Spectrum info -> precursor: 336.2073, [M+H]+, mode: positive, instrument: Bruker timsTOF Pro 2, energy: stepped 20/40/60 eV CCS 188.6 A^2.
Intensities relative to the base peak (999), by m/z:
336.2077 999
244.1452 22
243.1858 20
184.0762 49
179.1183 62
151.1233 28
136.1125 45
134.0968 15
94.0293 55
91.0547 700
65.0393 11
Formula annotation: C21H25N3O
Anyone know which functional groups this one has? amide; tertiary amine; benzene ring; piperidine; pyrrolidine
SMILES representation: O=C(c1cc[nH]c1)N1CC2CCC1C1CN(Cc3ccccc3)CC21
